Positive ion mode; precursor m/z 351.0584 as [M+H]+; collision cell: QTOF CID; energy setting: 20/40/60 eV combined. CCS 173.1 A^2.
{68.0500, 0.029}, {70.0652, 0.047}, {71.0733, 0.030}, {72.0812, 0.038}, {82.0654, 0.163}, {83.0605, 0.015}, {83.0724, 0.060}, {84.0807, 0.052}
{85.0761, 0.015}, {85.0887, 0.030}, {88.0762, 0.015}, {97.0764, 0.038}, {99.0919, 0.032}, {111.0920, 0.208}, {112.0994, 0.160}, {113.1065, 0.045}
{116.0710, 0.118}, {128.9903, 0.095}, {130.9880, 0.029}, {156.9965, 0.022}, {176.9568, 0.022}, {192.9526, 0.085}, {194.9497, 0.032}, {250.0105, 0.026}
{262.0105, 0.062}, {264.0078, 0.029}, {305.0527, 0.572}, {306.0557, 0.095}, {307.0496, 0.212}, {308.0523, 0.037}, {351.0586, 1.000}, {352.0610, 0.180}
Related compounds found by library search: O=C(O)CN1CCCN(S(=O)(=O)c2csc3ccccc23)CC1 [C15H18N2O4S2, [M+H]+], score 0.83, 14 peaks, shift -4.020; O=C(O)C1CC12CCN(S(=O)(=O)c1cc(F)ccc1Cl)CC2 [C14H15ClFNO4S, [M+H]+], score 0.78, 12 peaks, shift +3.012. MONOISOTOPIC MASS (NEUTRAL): 350.0503. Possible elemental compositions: C13H16ClFN2O4S (+2.3 ppm), C22H7FN2O2 (+5.6 ppm), C8H19ClN4O5S2 (+7.4 ppm), C9H18Cl2FN4O3P (+9.6 ppm); 139 CHNOPSFCl formulas within 10 ppm. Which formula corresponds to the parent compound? C13H16ClFN2O4S. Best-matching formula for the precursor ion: C13H17ClFN2O4S+. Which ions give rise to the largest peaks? 305.0527 C12H15ClFN2O2S+; 262.0105 C10H10ClFNO2S+; 192.9526 C6H3ClFO2S+; 128.9903 C6H3ClF+; 116.0710 C5H10NO2+; 112.0994 C6H12N2+; 111.0920 C6H11N2+; 82.0654 C5H8N+. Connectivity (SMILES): O=C(O)CN1CCCN(S(=O)(=O)c2cccc(Cl)c2F)CC1. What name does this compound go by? 2-[4-(3-chloro-2-fluorobenzenesulfonyl)-1,4-diazepan-1-yl]acetic acid.
